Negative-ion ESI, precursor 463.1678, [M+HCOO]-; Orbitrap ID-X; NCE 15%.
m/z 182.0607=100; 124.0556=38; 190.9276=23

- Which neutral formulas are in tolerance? C25H23FN2O3 (+0.8 ppm), C15H21F3N8O3 (+1.7 ppm), C28H22N2O2 (+3.5 ppm); 80 CHNOPSFCl formulas within 5 ppm
- What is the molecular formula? C25H23FN2O3
- Exercise: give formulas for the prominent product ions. 182.0607 C12H8NO-
- Precursor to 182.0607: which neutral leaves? C14H16FNO4
